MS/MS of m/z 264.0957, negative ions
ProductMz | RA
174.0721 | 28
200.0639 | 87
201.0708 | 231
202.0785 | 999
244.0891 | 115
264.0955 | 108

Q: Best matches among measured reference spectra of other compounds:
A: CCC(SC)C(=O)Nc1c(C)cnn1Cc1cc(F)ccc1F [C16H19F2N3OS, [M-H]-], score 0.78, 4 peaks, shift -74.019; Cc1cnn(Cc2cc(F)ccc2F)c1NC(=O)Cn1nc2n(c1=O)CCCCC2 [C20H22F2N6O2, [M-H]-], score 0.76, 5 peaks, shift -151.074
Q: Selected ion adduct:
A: [M-H]-
Q: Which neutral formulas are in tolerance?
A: C13H13F2N3O (+1.2 ppm), C8H11N9O2 (-2.2 ppm), C11H18F2NO2P (-5.1 ppm), C7H15F4N3O3 (-7.5 ppm), C7H16ClN7O2 (-9.1 ppm); 16 CHNOPSFCl formulas within 10 ppm
Q: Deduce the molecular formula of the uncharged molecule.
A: C13H13F2N3O
Q: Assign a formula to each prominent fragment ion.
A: 244.0891 C13H11FN3O-, 202.0785 C11H9FN3-
Q: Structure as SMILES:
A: CC(=O)Nc1c(C)cnn1Cc1cc(F)ccc1F
Q: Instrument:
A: Bruker timsTOF Pro 2
Q: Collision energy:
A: 20 eV
Q: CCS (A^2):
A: 157.2
